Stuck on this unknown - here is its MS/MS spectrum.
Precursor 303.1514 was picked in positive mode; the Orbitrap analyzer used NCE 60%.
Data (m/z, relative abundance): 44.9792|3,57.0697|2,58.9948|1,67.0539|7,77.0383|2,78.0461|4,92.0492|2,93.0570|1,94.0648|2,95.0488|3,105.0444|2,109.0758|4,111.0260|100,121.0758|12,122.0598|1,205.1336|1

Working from [M+H]+: M = 303.1514 - 1.0073 = 302.1441 Da.
Q: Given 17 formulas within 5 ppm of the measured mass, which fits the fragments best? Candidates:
C14H20F2N2O3 -0.2 ppm, 29%
C10H19FN8S +1.3 ppm, 96%
C17H19FN2O2 +3.5 ppm, 29%
C17H22N2OS -3.8 ppm, 100%
Discriminating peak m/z 122.0598: C17H22N2OS explains as C7H8NO+; C10H19FN8S has no candidate.
On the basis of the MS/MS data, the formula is C17H22N2OS (-3.8 ppm; 8 rings and double bonds).
Fragment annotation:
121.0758 C7H9N2+, loss of C10H14OS
111.0260 C6H7S+, loss of C11H16N2O
109.0758 C6H9N2+, loss of C11H14OS
78.0461 C6H6+, loss of C11H17N2OS
67.0539 C5H7+, loss of C12H16N2OS
Possible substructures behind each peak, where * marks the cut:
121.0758 *CNc1ccc(N*)cc1
111.0260 *Cc1ccc(C)s1
109.0758 *Nc1ccc(N*)cc1
78.0461 *c1ccc(*)cc1
Output: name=N-(4-{[(5-methyl-2-thienyl)methyl]amino}phenyl)pentanamide; formula=C17H22N2OS; smiles=CCCCC(=O)Nc1ccc(NCc2ccc(C)s2)cc1
